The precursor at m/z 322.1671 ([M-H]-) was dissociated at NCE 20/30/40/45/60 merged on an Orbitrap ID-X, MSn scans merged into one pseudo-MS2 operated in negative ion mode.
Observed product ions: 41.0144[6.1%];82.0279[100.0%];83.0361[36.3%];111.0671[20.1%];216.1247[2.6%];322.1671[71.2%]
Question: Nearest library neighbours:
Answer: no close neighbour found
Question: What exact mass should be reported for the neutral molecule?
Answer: 323.1746
Question: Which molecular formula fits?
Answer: C18H21N5O
Question: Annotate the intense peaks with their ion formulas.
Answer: 83.0361 C2H3N4-, 82.0279 C2H2N4-
Question: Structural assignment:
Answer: CCOc1ccc(CNc2ccc(CNc3ncn[nH]3)cc2)cc1
Question: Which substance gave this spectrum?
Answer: N-{4-[(4-ethoxybenzyl)amino]benzyl}-1H-1,2,4-triazol-5-amine
